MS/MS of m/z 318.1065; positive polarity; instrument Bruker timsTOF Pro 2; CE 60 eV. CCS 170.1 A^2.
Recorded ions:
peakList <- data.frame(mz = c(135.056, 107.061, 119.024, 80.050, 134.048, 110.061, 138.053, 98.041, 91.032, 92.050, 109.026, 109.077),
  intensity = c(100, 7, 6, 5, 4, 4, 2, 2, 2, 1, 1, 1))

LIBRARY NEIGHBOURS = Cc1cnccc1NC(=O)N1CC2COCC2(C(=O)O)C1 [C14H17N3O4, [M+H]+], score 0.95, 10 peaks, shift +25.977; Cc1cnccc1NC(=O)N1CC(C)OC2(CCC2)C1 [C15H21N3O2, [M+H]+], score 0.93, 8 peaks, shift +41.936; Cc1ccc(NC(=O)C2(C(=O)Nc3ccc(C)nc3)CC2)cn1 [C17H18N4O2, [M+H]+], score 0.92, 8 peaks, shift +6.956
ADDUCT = [M+H]+
FORMULA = C13H14F3N3O3
SMILES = Cc1cnccc1NC(=O)N1CC(C(=O)O)C(C(F)(F)F)C1
